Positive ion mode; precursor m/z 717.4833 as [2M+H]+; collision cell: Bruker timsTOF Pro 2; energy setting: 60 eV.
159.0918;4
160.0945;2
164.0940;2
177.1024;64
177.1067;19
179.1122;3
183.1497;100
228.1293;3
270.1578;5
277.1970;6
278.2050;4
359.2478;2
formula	C20H30N4O2
fragments	183.1497 C10H19N2O+, 177.1024 C10H13N2O+, 159.0918 C10H11N2+
smiles	CC1CC1C(=O)NC1CCN(C(=O)c2c[nH]nc2C2CCCCC2)CC1
